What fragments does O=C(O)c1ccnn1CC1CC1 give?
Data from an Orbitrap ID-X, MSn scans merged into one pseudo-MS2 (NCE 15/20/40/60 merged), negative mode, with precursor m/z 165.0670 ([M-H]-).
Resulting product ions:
strong (>30%): 67.0297
medium (5-30%): 94.0659 121.0768 165.0667
weak (<5%): 41.9981
